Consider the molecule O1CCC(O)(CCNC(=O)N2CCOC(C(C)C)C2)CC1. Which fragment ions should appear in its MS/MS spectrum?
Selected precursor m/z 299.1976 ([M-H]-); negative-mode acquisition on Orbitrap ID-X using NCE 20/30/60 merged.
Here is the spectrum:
Mass | height | label
--- | --- | ---
41.9981 | 43 | CNO-
71.0498 | 12 | C4H7O-
128.1077 | 3 | C7H14NO-
170.0824 | 100 | C8H12NO3-
299.1989 | 38 | C15H27N2O4-
